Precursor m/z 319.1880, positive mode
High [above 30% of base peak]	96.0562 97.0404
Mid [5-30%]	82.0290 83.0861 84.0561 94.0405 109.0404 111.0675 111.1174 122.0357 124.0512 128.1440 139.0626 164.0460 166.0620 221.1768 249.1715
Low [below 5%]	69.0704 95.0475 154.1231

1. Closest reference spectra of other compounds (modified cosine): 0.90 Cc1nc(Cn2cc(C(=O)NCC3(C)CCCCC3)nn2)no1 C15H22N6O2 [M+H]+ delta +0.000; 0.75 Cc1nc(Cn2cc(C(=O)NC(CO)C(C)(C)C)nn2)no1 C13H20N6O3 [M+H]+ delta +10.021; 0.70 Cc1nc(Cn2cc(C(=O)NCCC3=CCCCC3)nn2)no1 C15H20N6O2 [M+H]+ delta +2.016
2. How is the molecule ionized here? [M+H]+
3. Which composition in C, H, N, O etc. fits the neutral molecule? C15H22N6O2
4. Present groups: amide
5. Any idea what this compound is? N-(2-cyclohexylethyl)-1-[(5-methyl-1,2,4-oxadiazol-3-yl)methyl]-1H-1,2,3-triazole-4-carboxamide
6. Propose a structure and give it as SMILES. Cc1nc(Cn2cc(C(=O)NCCC3CCCCC3)nn2)no1
7. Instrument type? Bruker timsTOF Pro 2
8. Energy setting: 40 eV
9. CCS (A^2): 186.0
